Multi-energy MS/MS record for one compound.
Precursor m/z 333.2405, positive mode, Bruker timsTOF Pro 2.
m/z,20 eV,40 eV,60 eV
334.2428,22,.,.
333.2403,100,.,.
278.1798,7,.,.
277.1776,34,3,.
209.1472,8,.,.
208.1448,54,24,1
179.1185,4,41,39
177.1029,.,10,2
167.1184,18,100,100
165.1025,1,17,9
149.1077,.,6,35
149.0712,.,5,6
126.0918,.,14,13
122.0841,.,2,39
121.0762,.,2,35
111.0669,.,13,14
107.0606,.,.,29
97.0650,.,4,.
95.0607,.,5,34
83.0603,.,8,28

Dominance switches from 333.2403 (C17H29N6O+) to 167.1184 (C9H15N2O+) across the collision energy range.
Determine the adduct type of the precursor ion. [M+H]+. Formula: C17H28N6O. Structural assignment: Cn1ccnc1C1OCCCC1CNCc1ncnn1C(C)(C)C.
